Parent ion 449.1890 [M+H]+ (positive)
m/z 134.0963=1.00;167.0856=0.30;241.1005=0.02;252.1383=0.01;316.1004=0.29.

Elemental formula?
C26H28N2O3S
Unsaturation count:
14
Which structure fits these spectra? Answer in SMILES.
O=C(CC(c1ccccc1)c1ccccc1)NCCS(=O)(=O)N1CCc2ccccc2C1
Instrument:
Orbitrap ID-X
Collision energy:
20% (normalized)
